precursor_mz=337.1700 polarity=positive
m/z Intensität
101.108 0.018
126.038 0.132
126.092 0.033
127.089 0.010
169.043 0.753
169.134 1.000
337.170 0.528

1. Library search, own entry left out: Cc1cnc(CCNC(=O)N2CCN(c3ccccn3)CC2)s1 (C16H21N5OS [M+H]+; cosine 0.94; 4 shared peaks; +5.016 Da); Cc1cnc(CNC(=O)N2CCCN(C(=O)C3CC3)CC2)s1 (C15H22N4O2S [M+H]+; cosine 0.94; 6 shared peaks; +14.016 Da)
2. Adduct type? [M+H]+
3. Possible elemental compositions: C16H24N4O2S (+2.2 ppm), C13H22F6N2O (-2.7 ppm), C17H25N2O3P (+7.3 ppm), C13H25F5N2S (-9.3 ppm); 43 CHNOPSFCl formulas within 10 ppm
4. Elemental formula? C16H24N4O2S
5. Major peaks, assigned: 169.134 C9H17N2O+, 169.043 C7H9N2OS+, 126.092 C7H12NO+, 126.038 C6H8NS+
6. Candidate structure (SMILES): Cc1nc(CNC(=O)N2CCCN(C(=O)C3CC3)CC2)sc1C
7. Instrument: Bruker timsTOF Pro 2
8. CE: 20 eV
9. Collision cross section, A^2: 172.2
